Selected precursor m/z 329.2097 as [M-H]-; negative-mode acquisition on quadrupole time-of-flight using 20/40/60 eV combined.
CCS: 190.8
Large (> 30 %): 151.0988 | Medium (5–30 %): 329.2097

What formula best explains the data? C17H26N6O. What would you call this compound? 2-(3,5-diethyl-1-methyl-1H-pyrazol-4-yl)-1-[2-(1H-1,2,4-triazol-3-yl)piperidin-1-yl]ethan-1-one. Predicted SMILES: [nH]1cnc(C2CCCCN2C(=O)Cc2c(CC)nn(C)c2CC)n1.
